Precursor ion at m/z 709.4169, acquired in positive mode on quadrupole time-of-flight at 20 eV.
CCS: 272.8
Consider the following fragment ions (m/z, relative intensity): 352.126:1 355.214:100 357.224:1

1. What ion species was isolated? [2M+H]+
2. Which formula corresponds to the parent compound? C20H26N4O2
3. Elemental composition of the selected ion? C40H53N8O4+
4. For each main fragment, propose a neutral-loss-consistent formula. 355.214 C20H27N4O2+
